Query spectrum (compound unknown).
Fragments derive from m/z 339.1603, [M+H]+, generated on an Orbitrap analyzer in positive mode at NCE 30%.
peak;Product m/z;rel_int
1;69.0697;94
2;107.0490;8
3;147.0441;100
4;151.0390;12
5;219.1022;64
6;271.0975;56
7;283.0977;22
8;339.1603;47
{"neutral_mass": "338.1518", "fragments": "283.0977 C17H15O4+, 271.0975 C16H15O4+, 219.1022 C13H15O3+, 147.0441 C9H7O2+, 69.0697 C5H9+", "diagnostic_ions": "107.0490 = hydroxybenzyl, 69.0697 = prenyl cation", "formula": "C21H22O4", "rdbe": "11", "groups": "ketone; phenol; methoxy; benzene ring; prenyl", "name": "Bavachinin", "smiles": "COc1cc2c(cc1CC=C(C)C)C(=O)CC(c1ccc(O)cc1)O2", "main_genus": "Cullen"}
